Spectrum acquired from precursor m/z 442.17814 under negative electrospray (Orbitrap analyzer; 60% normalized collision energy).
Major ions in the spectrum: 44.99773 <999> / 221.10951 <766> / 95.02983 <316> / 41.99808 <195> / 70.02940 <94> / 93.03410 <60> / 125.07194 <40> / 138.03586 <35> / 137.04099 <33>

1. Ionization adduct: [M+HCOO]-
2. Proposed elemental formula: C22H24FN3O3
3. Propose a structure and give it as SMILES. O=C(NC1CCN(C(=O)C2NCCOc3ccccc32)CC1)c1ccc(F)cc1
